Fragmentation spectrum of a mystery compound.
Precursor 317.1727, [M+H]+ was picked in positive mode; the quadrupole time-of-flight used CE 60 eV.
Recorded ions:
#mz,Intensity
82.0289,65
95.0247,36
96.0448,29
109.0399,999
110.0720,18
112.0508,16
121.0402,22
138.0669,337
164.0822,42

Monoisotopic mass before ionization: 316.1648. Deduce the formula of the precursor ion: C15H21N6O2+. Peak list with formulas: 164.0822 C8H10N3O+, 138.0669 C6H8N3O+, 109.0399 C5H5N2O+, 95.0247 C4H3N2O+, 82.0289 C4H4NO+. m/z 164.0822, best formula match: C8H10N3O+. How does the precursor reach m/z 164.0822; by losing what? C7H11N3O. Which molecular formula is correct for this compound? C15H20N6O2. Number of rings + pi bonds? 9. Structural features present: amide, aniline nitrogen, piperazine, pyrazole, pyrimidine. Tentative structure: CCOc1ccnc(N2CCN(C(=O)c3cn[nH]c3C)CC2)n1.
